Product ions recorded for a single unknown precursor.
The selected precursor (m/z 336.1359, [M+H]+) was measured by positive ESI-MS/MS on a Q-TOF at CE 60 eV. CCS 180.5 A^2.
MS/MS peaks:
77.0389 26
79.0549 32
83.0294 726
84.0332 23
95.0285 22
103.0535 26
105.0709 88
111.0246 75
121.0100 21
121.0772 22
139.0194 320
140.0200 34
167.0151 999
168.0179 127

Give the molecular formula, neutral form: C16H18FN3O4
Give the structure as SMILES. CC(NC(=O)c1ccc(C(=O)O)cc1F)c1nc(C(C)(C)C)no1
